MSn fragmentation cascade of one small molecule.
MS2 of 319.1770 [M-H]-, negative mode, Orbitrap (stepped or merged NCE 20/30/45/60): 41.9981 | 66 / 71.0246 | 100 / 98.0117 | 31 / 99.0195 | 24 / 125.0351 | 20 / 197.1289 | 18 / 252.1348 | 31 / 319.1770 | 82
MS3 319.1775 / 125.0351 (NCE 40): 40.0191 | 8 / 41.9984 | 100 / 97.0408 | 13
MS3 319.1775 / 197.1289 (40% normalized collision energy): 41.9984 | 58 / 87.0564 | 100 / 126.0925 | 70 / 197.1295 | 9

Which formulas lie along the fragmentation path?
C16H23N4O3-, minus C11H18N2O gives C5H5N2O2-
C16H23N4O3-, minus C6H6N2O gives C10H17N2O2-
1. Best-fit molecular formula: C16H24N4O3
2. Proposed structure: CC(NC(=O)C1CCCCC1)C(=O)NCc1nc(C2CC2)no1
